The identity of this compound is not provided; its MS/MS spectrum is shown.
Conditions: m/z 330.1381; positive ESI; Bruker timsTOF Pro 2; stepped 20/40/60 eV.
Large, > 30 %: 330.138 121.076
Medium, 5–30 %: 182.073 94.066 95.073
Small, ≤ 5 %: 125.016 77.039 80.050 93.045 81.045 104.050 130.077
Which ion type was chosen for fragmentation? [M+H]+
What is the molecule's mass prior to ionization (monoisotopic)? 329.1295
Write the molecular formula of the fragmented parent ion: C18H21ClN3O+
Which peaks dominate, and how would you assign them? 182.073 C10H13ClN+, 125.016 C7H6Cl+, 121.076 C7H9N2+, 95.073 C6H9N+, 94.066 C6H8N+, 93.045 C5H5N2+, 80.050 C5H6N+, 77.039 C6H5+
Assigned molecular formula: C18H20ClN3O
Functional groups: amide, benzene ring, pyrazole, aryl chloride
Structural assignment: O=C(NC1(Cc2cccc(Cl)c2)CC1)C1CCCc2[nH]ncc21
Structure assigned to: N-{1-[(3-chlorophenyl)methyl]cyclopropyl}-4,5,6,7-tetrahydro-1H-indazole-4-carboxamide
